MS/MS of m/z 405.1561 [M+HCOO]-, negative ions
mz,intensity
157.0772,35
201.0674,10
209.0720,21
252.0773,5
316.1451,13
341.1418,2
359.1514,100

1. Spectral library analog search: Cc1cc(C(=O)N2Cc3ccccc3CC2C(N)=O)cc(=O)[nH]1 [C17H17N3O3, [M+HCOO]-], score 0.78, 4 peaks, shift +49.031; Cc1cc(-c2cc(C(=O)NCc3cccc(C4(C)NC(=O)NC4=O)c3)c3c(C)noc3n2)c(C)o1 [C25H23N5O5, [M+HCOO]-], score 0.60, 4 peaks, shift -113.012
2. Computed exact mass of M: 360.1586
3. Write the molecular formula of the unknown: C21H20N4O2
4. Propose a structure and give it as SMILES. Cc1ccccc1-n1cc(C(=O)N2Cc3ccccc3CC2C(N)=O)cn1
5. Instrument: Bruker timsTOF Pro 2
6. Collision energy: 20 eV
7. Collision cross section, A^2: 197.6
